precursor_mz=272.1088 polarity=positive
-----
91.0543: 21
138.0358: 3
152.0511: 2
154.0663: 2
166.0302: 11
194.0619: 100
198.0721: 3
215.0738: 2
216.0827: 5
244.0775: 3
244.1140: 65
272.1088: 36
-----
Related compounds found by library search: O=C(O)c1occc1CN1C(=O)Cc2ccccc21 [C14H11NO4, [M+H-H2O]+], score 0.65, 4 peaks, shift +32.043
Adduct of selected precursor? [M+H-CH3OH]+
Formula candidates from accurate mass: C8H20F2N5O3P (+1.8 ppm), C17H18FNO3 (+2.2 ppm), C10H15F2N7O2 (+7.3 ppm), C12H24F3NS2 (-8.2 ppm); 34 CHNOPSFCl formulas within 10 ppm
Which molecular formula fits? C17H18FNO3
Precursor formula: C16H15FNO2+
Fragmentation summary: 244.1140 C15H15FNO+, 216.0827 C13H11FNO+, 194.0619 C10H9FNO2+, 166.0302 C8H5FNO2+, 138.0358 C7H5FNO+, 91.0543 C7H7+
Top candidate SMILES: CCOc1ccc(F)cc1NC(=O)C(OC)c1ccccc1
MS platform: Bruker timsTOF Pro 2
Energy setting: 20 eV
CCS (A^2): 160.0
